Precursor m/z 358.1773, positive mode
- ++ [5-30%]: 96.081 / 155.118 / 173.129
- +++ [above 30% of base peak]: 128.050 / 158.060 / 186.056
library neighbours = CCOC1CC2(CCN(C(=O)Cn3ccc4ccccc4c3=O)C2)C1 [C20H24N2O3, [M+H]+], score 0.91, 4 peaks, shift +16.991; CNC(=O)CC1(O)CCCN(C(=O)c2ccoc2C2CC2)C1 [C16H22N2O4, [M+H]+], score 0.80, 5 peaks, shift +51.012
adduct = [M+H]+
neutral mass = 357.1689
formula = C19H23N3O4
smiles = CNC(=O)CC1(O)CCCN(C(=O)Cn2ccc3ccccc3c2=O)C1
name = 2-{3-hydroxy-1-[2-(1-oxo-1,2-dihydroisoquinolin-2-yl)acetyl]piperidin-3-yl}-N-methylacetamide
instrument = Bruker timsTOF Pro 2
collision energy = stepped 20/40/60 eV
ccs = 177.6
